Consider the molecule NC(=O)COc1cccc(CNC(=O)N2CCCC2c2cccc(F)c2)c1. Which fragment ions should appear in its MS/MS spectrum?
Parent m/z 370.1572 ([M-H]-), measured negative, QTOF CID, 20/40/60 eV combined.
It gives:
{"data": [[95.030,0.05],[119.061,0.07],[120.045,0.02],[147.056,0.20],[148.040,0.07],[205.062,0.17],[292.145,0.12],[312.152,0.16],[312.170,0.02],[313.140,0.12],[370.159,1.00]]}
